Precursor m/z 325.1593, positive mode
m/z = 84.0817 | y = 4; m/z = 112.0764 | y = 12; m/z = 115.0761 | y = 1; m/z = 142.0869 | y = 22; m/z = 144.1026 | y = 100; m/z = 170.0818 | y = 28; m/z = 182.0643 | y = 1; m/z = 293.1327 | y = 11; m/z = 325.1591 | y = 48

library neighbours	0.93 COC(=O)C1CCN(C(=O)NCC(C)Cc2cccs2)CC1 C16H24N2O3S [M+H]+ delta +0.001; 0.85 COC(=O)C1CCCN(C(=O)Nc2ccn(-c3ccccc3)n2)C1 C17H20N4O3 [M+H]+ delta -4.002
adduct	[M+H]+
formula	C16H24N2O3S
smiles	COC(=O)C1CCCN(C(=O)NCC(C)Cc2cccs2)C1
instrument	Bruker timsTOF Pro 2
collision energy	20 eV
